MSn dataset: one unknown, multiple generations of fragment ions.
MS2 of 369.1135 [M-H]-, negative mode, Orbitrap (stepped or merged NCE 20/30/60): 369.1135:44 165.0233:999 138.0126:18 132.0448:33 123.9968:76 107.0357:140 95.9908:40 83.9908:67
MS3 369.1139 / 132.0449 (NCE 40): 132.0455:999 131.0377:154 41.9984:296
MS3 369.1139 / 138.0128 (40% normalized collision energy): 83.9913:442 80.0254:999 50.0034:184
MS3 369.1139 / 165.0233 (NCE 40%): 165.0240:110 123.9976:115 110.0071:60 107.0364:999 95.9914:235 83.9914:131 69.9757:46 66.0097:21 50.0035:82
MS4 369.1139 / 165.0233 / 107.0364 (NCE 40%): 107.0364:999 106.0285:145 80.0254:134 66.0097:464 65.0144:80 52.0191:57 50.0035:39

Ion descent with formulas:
C17H17N6O2S-, minus C9H11N5OS gives C8H6NO-
C17H17N6O2S-, minus C11H12N2O2 gives C6H5N4S-, minus C2H2S gives C4H3N4-
Deduce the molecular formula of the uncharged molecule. C17H18N6O2S
Structure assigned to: N,N-dimethyl-2-[2-({[3-(1,3-thiazol-2-yl)-1H-pyrazol-4-yl]carbamoyl}amino)phenyl]acetamide
Putative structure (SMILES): CN(C)C(=O)Cc1ccccc1NC(=O)Nc1cn[nH]c1-c1nccs1
